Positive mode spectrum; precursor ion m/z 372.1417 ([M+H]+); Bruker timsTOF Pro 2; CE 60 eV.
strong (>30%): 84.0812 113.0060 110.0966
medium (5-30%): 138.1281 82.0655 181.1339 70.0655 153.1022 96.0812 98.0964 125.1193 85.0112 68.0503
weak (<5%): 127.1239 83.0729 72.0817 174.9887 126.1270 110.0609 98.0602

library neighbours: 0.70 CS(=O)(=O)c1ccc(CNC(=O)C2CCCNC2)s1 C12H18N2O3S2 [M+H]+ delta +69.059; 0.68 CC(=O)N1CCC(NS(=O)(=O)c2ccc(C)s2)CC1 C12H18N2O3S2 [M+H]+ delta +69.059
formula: C16H25N3O3S2
diagnostic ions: 70.0655 = pyrrolinium (proline/pyrrolidine immonium)
groups: sulfone, tertiary amine, urea, pyrrolidine, thiophene
smiles: CC1C(N2CCCC2)CCN1C(=O)NCc1ccc(S(C)(=O)=O)s1
